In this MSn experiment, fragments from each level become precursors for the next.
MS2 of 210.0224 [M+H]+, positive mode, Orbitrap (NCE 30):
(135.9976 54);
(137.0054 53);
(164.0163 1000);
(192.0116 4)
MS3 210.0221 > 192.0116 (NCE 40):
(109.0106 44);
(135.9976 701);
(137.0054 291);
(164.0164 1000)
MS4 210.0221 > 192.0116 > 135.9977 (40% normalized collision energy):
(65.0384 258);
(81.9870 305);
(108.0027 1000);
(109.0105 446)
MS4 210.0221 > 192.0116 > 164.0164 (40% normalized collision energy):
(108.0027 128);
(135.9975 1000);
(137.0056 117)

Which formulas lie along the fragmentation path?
C9H8NO3S+ -(H2O)-> C9H6NO2S+ -(CO)-> C8H6NOS+
Elemental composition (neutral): C9H7NO3S. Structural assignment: O=C(O)Cn1sc2ccccc2c1=O.
